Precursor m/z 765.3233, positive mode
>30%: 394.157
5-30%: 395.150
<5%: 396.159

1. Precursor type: [2M+Na]+
2. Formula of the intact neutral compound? C20H25N3O2S
3. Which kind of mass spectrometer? Bruker timsTOF Pro 2
4. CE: 40 eV
5. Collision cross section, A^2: 276.7
